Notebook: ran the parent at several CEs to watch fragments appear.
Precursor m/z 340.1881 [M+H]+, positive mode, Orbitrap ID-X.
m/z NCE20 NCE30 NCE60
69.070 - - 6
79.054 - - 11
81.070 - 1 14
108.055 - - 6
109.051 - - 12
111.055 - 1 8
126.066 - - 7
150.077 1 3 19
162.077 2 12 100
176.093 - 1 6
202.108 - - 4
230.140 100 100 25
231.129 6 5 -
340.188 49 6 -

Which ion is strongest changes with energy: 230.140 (C12H16N5+) at the low end, 162.077 (C7H8N5+) at the high end.
Question: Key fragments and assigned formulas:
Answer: 230.140 C12H16N5+; 162.077 C7H8N5+; 150.077 C6H8N5+; 81.070 C6H9+; 79.054 C6H7+
Question: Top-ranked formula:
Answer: C17H21N7O
Question: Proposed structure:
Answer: Cc1cc(OCC2CCN(c3cc(C)nc4ncnn34)CC2)ncn1
